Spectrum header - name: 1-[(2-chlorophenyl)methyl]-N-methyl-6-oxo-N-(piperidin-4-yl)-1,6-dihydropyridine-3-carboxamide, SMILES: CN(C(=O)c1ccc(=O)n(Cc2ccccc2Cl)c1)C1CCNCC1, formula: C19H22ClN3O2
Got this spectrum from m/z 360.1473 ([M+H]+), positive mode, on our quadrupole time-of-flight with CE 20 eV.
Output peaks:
	'84.0813','7' <C5H10N+>
	'125.0158','4' <C7H6Cl+>
	'246.0325','100' <C13H9ClNO2+>
	'277.0743','38' <C14H14ClN2O2+>
	'360.1478','76' <C19H23ClN3O2+>
CCS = 188.2
